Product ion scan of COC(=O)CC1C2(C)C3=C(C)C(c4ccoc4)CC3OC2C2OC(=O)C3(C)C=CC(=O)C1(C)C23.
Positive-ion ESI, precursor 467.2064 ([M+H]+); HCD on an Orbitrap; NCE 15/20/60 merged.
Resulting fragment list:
55.0180 / 5
91.0545 / 6
119.0857 / 6
121.0655 / 4
123.0807 / 9
135.0808 / 16
147.0799 / 33
159.0811 / 8
173.0964 / 6
183.0815 / 8
197.0974 / 8
211.0765 / 9
226.1004 / 5
239.1077 / 5
435.1798 / 100
467.2058 / 12
